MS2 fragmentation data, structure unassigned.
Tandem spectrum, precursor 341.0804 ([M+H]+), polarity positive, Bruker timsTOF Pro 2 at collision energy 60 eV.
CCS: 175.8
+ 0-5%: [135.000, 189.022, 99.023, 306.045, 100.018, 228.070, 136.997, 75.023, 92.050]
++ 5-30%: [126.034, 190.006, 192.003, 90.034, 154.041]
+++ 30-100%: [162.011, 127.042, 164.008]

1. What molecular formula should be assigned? C17H13ClN4O2
2. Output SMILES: NC(=O)Nc1cccc(NC(=O)c2cc(Cl)cc3cccnc23)c1
